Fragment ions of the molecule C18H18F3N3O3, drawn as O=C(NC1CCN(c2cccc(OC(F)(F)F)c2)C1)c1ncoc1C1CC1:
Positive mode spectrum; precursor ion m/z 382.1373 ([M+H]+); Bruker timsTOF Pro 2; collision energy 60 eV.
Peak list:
188.0326 100 C8H5F3NO+
161.0216 60 C7H4F3O+
108.0448 58 C6H6NO+
95.0298 55
230.0794 53 C11H11F3NO+
190.0473 52 C8H7F3NO+
80.0503 38
189.0292 38
228.0639 28 C11H9F3NO+
136.0400 21
116.0504 19
214.0480 15 C10H7F3NO+
115.0548 10
202.0478 8 C9H7F3NO+
144.0813 7 C10H10N+
69.0345 7 C4H5O+
94.0291 7 C5H4NO+
75.0238 7
143.0732 6 C10H9N+
130.0659 6
CCS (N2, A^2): 187.4
